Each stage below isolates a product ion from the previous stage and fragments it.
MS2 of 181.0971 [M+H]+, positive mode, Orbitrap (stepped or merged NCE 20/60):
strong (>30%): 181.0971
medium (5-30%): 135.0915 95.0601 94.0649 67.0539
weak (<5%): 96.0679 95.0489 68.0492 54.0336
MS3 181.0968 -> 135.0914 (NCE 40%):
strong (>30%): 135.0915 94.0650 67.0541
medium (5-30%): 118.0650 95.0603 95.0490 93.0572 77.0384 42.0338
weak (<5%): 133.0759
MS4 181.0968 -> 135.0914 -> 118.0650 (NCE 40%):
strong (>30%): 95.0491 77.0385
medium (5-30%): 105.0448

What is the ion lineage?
C9H13N2O2+ -(CH2O2)-> C8H11N2+ -(H3N)-> C8H8N+
1. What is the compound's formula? C9H12N2O2
2. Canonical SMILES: Cc1ncc2n1CCC(C(=O)O)C2
